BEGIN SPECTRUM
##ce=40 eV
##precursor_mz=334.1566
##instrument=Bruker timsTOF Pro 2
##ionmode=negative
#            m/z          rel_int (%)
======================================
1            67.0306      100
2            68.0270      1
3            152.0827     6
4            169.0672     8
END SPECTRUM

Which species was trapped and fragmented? [M-H]-
What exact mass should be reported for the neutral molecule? 335.1634
Give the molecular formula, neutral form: C20H21N3O2
Sum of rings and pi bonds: 12
Predicted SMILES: O=C(CCCn1ccnc1)NCc1ccc(-c2ccc(O)cc2)cc1
